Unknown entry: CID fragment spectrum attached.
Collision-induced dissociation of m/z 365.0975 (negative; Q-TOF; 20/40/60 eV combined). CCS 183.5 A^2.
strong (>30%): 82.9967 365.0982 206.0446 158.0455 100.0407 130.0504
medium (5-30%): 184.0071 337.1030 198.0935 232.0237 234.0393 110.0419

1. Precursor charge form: [M-H]-
2. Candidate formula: C17H19FN2O4S
3. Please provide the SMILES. C(=O)(NC(C)(CO)CO)C(=O)N(Cc1cccs1)c1ccc(F)cc1
